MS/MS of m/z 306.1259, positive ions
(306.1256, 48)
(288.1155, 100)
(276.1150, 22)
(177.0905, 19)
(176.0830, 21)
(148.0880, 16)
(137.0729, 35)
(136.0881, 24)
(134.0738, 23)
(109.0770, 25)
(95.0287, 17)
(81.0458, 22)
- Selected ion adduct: [M+H]+
- How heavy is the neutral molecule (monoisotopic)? 305.1176
- What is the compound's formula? C15H16FN3O3
- Interpreted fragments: 288.1155 C15H15FN3O2+; 276.1150 C14H15FN3O2+; 95.0287 C6H4F+
- Number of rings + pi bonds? 9
- Functional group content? amide, benzene ring, pyrazole, aryl fluoride
- Putative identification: 2-(2-fluorophenoxy)-N-[(2S,3S)-2-(1H-pyrazol-5-yl)oxolan-3-yl]acetamide
- Which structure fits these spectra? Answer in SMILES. c1(OCC(=O)NC2CCOC2c2ccn[nH]2)ccccc1F
- MS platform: Bruker timsTOF Pro 2
- Energy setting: 20/40/60 eV combined
- CCS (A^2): 169.9
